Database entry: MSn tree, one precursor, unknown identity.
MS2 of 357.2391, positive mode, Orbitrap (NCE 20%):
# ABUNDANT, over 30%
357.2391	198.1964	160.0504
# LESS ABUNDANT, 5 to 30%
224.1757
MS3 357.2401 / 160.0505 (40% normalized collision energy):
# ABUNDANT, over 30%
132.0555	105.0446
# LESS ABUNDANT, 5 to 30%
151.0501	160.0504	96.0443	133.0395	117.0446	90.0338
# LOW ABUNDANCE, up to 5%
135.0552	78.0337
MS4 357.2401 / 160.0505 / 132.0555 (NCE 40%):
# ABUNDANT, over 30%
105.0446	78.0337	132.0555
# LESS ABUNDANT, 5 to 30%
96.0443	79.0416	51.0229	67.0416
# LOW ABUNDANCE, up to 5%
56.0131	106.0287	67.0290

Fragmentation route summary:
C19H29N6O+, minus C11H23N3 gives C8H6N3O+, minus CO gives C7H6N3+
1. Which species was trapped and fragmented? [M+H]+
2. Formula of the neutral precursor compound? C19H28N6O
3. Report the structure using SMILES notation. CC(C)N1CCN(C2CCN(C(=O)Nc3cnn4ccccc34)C2)CC1
